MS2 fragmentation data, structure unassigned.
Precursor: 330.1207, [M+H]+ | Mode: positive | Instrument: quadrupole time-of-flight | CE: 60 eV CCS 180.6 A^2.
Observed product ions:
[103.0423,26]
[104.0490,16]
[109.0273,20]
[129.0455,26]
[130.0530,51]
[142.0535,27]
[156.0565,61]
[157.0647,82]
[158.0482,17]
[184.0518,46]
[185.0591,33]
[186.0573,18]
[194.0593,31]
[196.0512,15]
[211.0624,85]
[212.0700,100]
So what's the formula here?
C15H15N5O4
Predicted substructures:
alcohol, nitro, benzene ring, pyrazole, pyrimidine
Structure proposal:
CCC(O)Cn1cnc2c(cnn2-c2ccc([N+](=O)[O-])cc2)c1=O
